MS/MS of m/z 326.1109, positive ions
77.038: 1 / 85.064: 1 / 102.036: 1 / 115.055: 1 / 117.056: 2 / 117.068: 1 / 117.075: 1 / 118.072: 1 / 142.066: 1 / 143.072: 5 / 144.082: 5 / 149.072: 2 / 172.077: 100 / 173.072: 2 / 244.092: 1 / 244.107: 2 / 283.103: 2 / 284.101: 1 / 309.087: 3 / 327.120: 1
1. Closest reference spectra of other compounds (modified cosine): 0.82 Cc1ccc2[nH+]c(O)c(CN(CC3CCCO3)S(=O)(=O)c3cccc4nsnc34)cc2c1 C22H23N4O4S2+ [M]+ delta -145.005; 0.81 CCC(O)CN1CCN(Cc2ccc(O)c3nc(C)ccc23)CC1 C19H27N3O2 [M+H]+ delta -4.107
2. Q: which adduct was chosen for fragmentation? [M+Na]+
3. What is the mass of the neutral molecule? 303.1219
4. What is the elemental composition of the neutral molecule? C15H17N3O4
5. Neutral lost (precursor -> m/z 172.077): C4H7N2NaO3
6. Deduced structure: CC(OC(=O)c1ccc(N2CC=CC2)cc1)C(=O)NC(N)=O
7. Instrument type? Bruker timsTOF Pro 2
8. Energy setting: 20/40/60 eV combined
9. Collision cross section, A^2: 182.8
